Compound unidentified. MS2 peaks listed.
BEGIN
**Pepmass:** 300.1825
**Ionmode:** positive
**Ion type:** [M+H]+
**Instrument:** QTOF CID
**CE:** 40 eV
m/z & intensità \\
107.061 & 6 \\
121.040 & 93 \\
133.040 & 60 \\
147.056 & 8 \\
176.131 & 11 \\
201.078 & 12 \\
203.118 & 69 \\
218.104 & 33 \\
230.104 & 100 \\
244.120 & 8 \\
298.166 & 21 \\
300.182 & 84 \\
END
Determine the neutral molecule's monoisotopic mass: 299.1746. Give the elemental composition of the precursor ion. C16H22N5O+. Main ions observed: 230.104 C11H12N5O+, 203.118 C12H15N2O+, 121.040 C6H5N2O+. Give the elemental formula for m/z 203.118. C12H15N2O+. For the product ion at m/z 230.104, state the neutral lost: C5H10. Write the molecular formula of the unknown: C16H21N5O. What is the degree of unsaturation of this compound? 9. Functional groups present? amide, aniline nitrogen, pyridine, pyrazole. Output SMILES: Cn1cc(NC(=O)c2ccc(N3CCCCCC3)nc2)cn1.
